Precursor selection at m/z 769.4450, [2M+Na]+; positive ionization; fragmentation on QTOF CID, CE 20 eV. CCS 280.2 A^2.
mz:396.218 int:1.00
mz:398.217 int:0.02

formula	C19H35NO4S
fragments	396.218 C19H35NNaO4S+
